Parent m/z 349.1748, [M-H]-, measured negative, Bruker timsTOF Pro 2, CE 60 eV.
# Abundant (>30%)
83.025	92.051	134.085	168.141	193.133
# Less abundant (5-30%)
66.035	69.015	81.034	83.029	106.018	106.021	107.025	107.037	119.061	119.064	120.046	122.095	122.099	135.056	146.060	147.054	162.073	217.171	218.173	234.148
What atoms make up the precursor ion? C16H24F3N2O3-
What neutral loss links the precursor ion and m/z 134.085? C8H14F3O3
What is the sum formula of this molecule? C16H25F3N2O3
What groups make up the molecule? carboxylic acid, amide, tertiary amine, pyrrolidine, trifluoromethyl
Structure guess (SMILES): C1CCCCC1CCNC(=O)CN1CC(C(=O)O)C(C(F)(F)F)C1
